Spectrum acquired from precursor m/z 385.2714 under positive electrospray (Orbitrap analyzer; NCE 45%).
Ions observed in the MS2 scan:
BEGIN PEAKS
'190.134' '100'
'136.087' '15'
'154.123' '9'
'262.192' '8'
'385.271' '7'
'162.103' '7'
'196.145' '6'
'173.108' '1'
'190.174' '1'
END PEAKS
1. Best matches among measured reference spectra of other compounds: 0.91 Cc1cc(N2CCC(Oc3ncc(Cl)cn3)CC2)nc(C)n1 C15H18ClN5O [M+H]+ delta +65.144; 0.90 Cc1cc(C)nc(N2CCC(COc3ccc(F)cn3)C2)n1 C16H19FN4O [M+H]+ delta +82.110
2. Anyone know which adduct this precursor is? [M+H]+
3. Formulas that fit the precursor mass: C23H35F3O (+0.3 ppm), C21H32N6O (+0.9 ppm), C26H34F2 (+3.3 ppm), C20H37ClN4O (-3.8 ppm), C18H38F2N2O2S (+5.0 ppm); 14 CHNOPSFCl formulas within 5 ppm
4. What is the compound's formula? C21H32N6O
5. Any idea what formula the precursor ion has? C21H33N6O+
6. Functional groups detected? methoxy; piperidine; pyrimidine
7. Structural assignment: CCc1cc(N2CCCC(Nc3cc(COC)nc(C(C)(C)C)n3)C2)ncn1
